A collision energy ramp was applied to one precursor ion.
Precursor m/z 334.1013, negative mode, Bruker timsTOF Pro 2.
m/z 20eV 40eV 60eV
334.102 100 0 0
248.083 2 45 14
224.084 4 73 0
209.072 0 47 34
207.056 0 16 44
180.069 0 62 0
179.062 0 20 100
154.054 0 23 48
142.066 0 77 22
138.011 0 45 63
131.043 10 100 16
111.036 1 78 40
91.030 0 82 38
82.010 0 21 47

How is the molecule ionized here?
[M-H]-
Fragment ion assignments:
248.083 C15H10N3O-; 209.072 C13H9N2O-; 207.056 C13H7N2O-; 142.066 C10H8N-; 138.011 C5HFN3O-; 131.043 C5H5F2N2-; 111.036 C5H4FN2-; 91.030 C5H3N2-
Formula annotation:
C16H15F2N3O3
What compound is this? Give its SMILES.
Cn1ncc(C(=O)Nc2ccc(C3CC3C(=O)O)cc2)c1C(F)F
